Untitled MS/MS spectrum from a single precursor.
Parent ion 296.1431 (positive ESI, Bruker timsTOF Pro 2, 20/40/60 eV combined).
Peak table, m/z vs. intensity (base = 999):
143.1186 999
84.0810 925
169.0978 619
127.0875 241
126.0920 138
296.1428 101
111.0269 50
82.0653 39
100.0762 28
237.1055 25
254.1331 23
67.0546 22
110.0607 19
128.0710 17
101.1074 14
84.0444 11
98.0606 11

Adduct [M+H]+ -> M = 296.1431 - 1.0073 = 295.1358 Da
Elemental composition C14H21N3O2S (+1.3 ppm, RDBE 6), picked from 23 formulas within 10 ppm.
Major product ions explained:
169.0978 C8H13N2O2+, loss of C6H9NS
143.1186 C7H15N2O+, loss of C7H7NOS
127.0875 C6H11N2O+, loss of C8H11NOS
126.0920 C7H12NO+, loss of C7H10N2OS
111.0269 C6H7S+, loss of C8H15N3O2
84.0810 C5H10N+, loss of C9H12N2O2S; tetrahydropyridinium (piperidine type)
82.0653 C5H8N+, loss of C9H14N2O2S
Each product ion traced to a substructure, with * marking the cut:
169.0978 *C(=O)N1CCCC(NC(C)=O)C1
143.1186 *N1CCCC(NC(C)=O)C1
126.0920 *CCCC(C*)NC(C)=O
111.0269 *CCc1ccsc1
The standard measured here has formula C14H21N3O2S and structure CC(=O)NC1CCCN(C(=O)NCCc2ccsc2)C1.
